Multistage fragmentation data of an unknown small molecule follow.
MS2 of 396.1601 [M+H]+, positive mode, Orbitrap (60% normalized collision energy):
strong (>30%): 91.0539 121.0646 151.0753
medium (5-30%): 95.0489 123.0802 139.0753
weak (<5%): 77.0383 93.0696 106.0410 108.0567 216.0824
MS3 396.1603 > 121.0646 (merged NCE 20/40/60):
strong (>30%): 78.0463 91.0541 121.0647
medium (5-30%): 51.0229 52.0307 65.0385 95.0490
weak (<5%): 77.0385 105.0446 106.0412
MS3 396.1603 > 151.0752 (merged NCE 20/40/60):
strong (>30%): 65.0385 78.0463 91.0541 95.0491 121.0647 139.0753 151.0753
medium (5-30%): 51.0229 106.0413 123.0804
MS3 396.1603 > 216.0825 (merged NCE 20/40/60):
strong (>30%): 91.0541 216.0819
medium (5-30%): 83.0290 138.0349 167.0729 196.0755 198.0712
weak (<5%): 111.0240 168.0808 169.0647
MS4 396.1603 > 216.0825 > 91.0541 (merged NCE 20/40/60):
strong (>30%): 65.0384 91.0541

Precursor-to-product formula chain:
C23H23FNO4+ -(C15H14FNO3)-> C8H9O+
C23H23FNO4+ -(C14H12FNO2)-> C9H11O2+
C23H23FNO4+ -(C10H12O3)-> C13H11FNO+ -(C6H4FNO)-> C7H7+
Formula: C23H22FNO4
Smiles: COc1ccc(OC)c(CN(C(C)=O)c2cc(F)ccc2Oc2ccccc2)c1
